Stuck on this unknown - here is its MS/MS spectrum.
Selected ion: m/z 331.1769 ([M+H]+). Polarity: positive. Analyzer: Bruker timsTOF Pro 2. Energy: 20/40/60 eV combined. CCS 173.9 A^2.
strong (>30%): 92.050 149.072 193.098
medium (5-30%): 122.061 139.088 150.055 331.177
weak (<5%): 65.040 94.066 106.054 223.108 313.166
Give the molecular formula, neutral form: C17H22N4O3
What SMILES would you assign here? COc1cc(C)cnc1C(=O)N1CCOCC1c1c(C)n[nH]c1C
